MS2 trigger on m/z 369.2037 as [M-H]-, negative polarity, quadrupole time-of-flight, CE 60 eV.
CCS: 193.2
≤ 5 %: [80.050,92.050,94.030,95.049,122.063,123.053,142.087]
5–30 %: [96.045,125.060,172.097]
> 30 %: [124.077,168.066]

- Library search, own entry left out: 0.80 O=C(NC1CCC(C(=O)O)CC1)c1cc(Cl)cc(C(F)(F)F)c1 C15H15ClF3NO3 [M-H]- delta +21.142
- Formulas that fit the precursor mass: C18H36ClFO2S (+0.3 ppm), C18H30N2O6 (+1.6 ppm), C21H29F3O2 (-2.7 ppm), C16H35FN2O2S2 (-3.8 ppm), C18H33ClF2O3 (+6.3 ppm); 50 CHNOPSFCl formulas within 10 ppm
- What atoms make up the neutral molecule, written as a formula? C18H30N2O6
- Can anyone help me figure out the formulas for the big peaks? 172.097 C8H14NO3-; 168.066 C8H10NO3-; 125.060 C7H9O2-; 124.077 C7H10NO-; 96.045 C5H6NO-
- Unsaturation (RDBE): 5
- Give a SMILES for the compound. CCOC(=O)C1(COC)CCN(C(=O)NC2CCC(C(=O)O)CC2)CC1
